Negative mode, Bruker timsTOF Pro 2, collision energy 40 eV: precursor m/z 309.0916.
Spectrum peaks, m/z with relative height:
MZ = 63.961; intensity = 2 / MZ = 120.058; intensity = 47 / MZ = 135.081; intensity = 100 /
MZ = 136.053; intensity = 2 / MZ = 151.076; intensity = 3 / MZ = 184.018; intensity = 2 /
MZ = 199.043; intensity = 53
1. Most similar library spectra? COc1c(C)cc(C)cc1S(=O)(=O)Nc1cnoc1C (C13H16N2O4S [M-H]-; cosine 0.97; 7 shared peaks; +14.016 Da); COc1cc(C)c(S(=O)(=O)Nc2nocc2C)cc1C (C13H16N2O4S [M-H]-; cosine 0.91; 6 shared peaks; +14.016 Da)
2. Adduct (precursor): [M-H]-
3. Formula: C14H18N2O4S
4. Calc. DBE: 7
5. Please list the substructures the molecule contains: methoxy; sulfonamide; benzene ring
6. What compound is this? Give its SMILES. Cc1cc(C)cc(S(=O)(=O)Nc2c(C)noc2C)c1OC
7. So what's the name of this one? N-(3,5-dimethyl-1,2-oxazol-4-yl)-2-methoxy-3,5-dimethylbenzene-1-sulfonamide
